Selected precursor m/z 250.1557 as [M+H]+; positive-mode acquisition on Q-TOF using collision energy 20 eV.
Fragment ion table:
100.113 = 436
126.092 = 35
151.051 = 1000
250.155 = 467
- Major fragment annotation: 151.051 C7H7N2O2+; 126.092 C7H12NO+; 100.113 C6H14N+
- Annotation, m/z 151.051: C7H7N2O2+
- what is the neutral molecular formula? C13H19N3O2
- Write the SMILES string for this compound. C1CN(C(=O)Nc2cccc(OC)n2)CCC1C
